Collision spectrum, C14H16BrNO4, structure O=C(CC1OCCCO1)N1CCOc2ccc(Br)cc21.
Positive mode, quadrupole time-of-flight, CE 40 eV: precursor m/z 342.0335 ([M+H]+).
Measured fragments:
BEGIN PEAKS
87.0452:59
105.0580:6
131.0741:6
133.0531:7
159.0687:100
163.0640:7
172.0398:32
186.0558:12
187.0635:61
205.0744:12
211.9714:43
213.9870:14
239.9660:7
265.9820:38
END PEAKS
